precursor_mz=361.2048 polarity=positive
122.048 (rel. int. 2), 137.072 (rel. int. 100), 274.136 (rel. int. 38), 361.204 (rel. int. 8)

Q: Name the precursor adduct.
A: [M+H]+
Q: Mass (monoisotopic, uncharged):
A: 360.1962
Q: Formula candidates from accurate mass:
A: C9H26F2N10OS (-1.3 ppm), C13H27F3N4O4 (-2.5 ppm), C19H25FN4O2 (+3.8 ppm); 48 CHNOPSFCl formulas within 10 ppm
Q: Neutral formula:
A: C19H25FN4O2
Q: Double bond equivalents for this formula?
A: 9
Q: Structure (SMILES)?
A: CCc1cc(C(=O)NCC(c2cccc(F)c2)N2CCOCC2)nn1C
Q: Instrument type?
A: Bruker timsTOF Pro 2
Q: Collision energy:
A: stepped 20/40/60 eV
